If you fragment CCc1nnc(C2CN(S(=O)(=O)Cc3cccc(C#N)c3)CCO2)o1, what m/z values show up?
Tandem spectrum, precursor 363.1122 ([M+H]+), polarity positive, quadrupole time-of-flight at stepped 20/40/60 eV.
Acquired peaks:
<peaks>
89.0392 / 15% C7H5+
116.0499 / 100% C8H6N+
125.0712 / 2% C6H9N2O+
182.0930 / 2% C8H12N3O2+
201.1023 / 3%
212.0493 / 6%
214.0980 / 18%
230.0597 / 8%
299.1512 / 36%
363.1132 / 33% C16H19N4O4S+
</peaks>
Collision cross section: 181.2
